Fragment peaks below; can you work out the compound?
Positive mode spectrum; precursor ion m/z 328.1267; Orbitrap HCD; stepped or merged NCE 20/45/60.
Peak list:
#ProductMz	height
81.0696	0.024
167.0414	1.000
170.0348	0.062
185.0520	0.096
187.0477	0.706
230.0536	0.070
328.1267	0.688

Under [M+H]+, neutral M equals 328.1267 - 1.0073 = 327.1194 Da.
5 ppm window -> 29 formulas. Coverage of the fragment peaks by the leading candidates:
C15H16F3N3O2 -0.1 ppm, 97%
C9H18FN5O7 +1.2 ppm, 97%
C12H17N5O6 +4.7 ppm, 97%
Equally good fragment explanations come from C15H16F3N3O2 and C12H17N5O6. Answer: C15H16F3N3O2, with -0.1 ppm error and RDBE 8.
Fragment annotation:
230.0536 C9H7F3N3O+, loss of C6H10O
187.0477 C8H6F3N2+, loss of C7H11NO2
170.0348 C9H4N3O+, loss of C6H13F3O
167.0414 C8H5F2N2+, loss of C7H12FNO2
Record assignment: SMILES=O=C(NC1CCC(O)CC1)c1c(C(F)(F)F)nc2ccccn12; formula=C15H16F3N3O2
